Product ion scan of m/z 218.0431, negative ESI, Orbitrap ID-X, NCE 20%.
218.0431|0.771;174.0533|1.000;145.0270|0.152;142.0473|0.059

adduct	[M-H]-
neutral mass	219.0507
formula	C9H8F3NO2
precursor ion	C9H7F3NO2-
fragments	174.0533 C8H7F3N-; 145.0270 C7H4F3-; 142.0473 C7H6F2N-
neutral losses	CO2 (carbon dioxide) to 174.0533
smiles	O=C(O)CNc1cccc(C(F)(F)F)c1
